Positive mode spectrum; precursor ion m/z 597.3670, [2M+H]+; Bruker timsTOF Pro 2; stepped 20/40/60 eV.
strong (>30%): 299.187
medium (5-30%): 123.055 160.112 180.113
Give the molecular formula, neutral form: C17H22N4O
Which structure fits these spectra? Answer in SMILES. CCn1cc(C(=O)N2Cc3ccccc3N(C)CC2C)cn1
